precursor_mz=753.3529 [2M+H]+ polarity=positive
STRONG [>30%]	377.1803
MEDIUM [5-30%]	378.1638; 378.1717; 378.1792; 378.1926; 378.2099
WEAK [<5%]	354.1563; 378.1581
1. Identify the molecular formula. C16H23F3N4O3
2. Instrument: Bruker timsTOF Pro 2
3. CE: 20 eV
4. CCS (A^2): 258.3
